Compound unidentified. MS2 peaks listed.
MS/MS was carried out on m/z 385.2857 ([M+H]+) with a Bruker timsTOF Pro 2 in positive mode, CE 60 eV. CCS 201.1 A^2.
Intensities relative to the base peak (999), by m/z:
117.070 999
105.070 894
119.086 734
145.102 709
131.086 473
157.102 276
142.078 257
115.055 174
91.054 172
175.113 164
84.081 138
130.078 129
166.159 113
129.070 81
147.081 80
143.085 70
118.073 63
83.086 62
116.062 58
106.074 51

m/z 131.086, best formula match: C10H11+
MolecularFormula: C24H36N2O2
Unsaturation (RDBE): 8
Detected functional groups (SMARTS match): amide; tertiary amine; benzene ring; piperidine
Chemical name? N-(1-cyclohexylpiperidin-4-yl)-4-(4-methylphenyl)oxane-4-carboxamide
Inferred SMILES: Cc1ccc(C2(C(=O)NC3CCN(C4CCCCC4)CC3)CCOCC2)cc1
